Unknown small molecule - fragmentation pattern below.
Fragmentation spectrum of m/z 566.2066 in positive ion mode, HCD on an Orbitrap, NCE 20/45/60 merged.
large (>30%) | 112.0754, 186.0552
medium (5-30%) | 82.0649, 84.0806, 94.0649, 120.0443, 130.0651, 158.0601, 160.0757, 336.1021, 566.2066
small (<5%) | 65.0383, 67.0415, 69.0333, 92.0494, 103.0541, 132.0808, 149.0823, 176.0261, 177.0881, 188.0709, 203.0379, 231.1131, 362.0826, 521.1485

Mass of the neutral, [M+H]+ basis: 566.2066 - 1.0073 = 565.1993 Da
formula_candidates=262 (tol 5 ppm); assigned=C31H28ClN7O2; error=0.0 ppm; rdbe=21
Fragment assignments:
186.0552 C11H8NO2+, loss of C20H21ClN6
158.0601 C10H8NO+, loss of C21H21ClN6O
120.0443 C7H6NO+, loss of C24H23ClN6O
112.0754 C6H10NO+, loss of C25H19ClN6O
94.0649 C6H8N+, loss of C25H21ClN6O2
84.0806 C5H10N+, loss of C26H19ClN6O2
82.0649 C5H8N+, loss of C26H21ClN6O2
Final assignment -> THZ1, C31H28ClN7O2, CN(C)CC=CC(=O)Nc1ccc(C(=O)Nc2cccc(Nc3ncc(Cl)c(-c4c[nH]c5ccccc45)n3)c2)cc1
This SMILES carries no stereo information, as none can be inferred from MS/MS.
